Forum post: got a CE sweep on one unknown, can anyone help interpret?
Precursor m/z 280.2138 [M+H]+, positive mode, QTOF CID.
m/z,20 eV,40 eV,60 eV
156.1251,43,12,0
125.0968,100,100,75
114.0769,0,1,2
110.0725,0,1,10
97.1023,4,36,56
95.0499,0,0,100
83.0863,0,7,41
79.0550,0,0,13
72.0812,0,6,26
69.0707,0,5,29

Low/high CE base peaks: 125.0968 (C8H13O+) / 95.0499 (C6H7O+).
Q: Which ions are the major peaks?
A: 156.1251 C6H14N5+; 125.0968 C8H13O+; 97.1023 C7H13+; 95.0499 C6H7O+; 83.0863 C6H11+; 79.0550 C6H7+; 72.0812 C4H10N+; 69.0707 C5H9+
Q: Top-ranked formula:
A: C14H25N5O
Q: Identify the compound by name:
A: 2,2,3,3-tetramethyl-N-(propan-2-yl)-N-[2-(2H-1,2,3,4-tetrazol-5-yl)ethyl]cyclopropane-1-carboxamide
Q: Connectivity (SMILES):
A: CC(C)N(CCc1nn[nH]n1)C(=O)C1C(C)(C)C1(C)C
